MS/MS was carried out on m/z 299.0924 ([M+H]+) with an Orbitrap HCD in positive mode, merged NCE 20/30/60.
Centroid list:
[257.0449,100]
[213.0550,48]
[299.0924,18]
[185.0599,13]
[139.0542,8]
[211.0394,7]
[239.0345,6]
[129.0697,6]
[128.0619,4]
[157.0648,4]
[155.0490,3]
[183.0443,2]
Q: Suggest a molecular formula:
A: C17H14O5
Q: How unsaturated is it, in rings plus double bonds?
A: 11
Q: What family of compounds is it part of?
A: Organoheterocyclic compounds > Benzopyrans > 1-benzopyrans
Q: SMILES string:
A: CC(C)Oc1ccc2c(=O)c3cc(C(=O)O)ccc3oc2c1
